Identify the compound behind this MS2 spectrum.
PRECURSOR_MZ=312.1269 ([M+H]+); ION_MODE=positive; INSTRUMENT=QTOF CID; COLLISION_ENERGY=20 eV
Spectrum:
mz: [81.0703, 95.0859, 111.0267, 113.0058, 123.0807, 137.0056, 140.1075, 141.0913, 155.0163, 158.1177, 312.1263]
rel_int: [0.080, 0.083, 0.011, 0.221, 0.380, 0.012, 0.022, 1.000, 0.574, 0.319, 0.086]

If [M+H]+ is correct, the neutral compound is 312.1269 - 1.0073 = 311.1196 Da.
Filtering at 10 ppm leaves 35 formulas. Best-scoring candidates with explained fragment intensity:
C13H15F2N5O2 +0.8 ppm, 91%
C15H21NO4S +1.6 ppm, 100%
C9H22N5O3PS +4.9 ppm, 100%
C8H18FN7O3S +6.5 ppm, 100%
C13H20F3NO2S +9.4 ppm, 100%
Candidate C15H21NO4S preferred (+1.6 ppm, RDBE 6); candidates such as C9H22N5O3PS achieve the same coverage only with more heteroatom kinds.
Candidate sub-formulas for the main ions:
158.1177 C8H16NO2+, loss of C7H6O2S
155.0163 C7H7O2S+, loss of C8H15NO2
141.0913 C8H13O2+, loss of C7H9NO2S
123.0807 C8H11O+, loss of C7H11NO3S
95.0859 C7H11+, loss of C8H11NO4S
Record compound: 3-[3-(5-methyloxolan-2-yl)propanamido]-3-(thiophen-2-yl)propanoic acid [C15H21NO4S] CC1CCC(CCC(=O)NC(CC(=O)O)c2cccs2)O1
FYI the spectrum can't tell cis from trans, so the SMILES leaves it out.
